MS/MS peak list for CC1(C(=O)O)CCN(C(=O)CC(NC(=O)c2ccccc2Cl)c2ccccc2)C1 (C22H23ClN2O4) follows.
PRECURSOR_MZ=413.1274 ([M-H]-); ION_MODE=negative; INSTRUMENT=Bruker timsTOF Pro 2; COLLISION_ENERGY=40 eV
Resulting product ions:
DOMINANT, over 30%: 128.072 214.125. INTERMEDIATE, 5 to 30%: 146.061 154.007 258.114. MINOR, up to 5%: 103.055.
